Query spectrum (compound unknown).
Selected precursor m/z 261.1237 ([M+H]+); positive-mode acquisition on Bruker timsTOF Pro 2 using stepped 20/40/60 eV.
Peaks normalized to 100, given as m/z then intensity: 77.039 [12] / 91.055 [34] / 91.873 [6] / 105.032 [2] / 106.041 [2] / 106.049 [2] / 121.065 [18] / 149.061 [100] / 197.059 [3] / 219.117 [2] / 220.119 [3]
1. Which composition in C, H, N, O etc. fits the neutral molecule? C14H16N2O3
2. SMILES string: COc1cc(C(=O)Nc2c(C)noc2C)ccc1C
